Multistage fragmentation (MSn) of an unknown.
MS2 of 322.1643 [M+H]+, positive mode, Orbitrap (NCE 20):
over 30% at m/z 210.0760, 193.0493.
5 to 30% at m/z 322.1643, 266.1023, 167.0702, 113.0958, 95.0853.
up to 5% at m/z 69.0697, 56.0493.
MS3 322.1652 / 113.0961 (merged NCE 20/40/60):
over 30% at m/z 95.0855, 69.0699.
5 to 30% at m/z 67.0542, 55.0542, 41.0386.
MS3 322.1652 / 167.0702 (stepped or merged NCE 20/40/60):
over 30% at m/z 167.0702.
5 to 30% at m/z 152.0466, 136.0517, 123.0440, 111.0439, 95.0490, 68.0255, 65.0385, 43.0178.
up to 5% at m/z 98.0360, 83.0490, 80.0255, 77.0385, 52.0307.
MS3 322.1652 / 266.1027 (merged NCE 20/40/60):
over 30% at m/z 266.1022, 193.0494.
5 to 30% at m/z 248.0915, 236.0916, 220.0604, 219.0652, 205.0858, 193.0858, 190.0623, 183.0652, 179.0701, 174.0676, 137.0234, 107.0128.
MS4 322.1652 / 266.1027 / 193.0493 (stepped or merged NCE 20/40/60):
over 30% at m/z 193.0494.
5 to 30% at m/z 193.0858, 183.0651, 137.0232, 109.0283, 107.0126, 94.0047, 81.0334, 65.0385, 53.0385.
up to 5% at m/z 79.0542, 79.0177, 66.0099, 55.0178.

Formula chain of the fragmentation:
C17H24NO5+, minus C10H11NO4 gives C7H13O+
C17H24NO5+, minus C8H13NO2 gives C9H11O3+
C17H24NO5+, minus C4H8 gives C13H16NO5+, minus C3H7NO gives C10H9O4+
FORMULA	C17H23NO5
SMILES	COc1cc(C(=O)NC2CCOC(C)(C)C2)cc2c1OCCO2
